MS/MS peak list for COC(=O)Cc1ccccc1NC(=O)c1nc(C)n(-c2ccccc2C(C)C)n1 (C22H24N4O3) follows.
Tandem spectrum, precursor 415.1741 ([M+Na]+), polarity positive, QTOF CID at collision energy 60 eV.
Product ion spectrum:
abundant (>30%): 119.0856 [C9H11+]
less abundant (5-30%): 91.0546 [C7H7+]	117.0700 [C9H9+]
low abundance (<5%): 77.0374	79.0539 [C6H7+]	93.0703 [C7H9+]	103.0545 [C8H7+]	117.0671	133.0744
Ion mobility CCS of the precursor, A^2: 203.8
